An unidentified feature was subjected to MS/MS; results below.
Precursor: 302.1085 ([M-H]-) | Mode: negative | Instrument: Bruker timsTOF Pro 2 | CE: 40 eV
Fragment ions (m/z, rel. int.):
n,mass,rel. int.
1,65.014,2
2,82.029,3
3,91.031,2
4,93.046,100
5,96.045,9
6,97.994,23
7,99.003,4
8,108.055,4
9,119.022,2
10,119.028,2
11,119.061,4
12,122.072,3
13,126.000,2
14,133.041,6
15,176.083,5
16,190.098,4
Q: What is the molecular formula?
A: C14H17N5OS
Q: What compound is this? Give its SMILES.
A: O=C(CN1CCN(c2nccs2)CC1)Nc1cccnc1
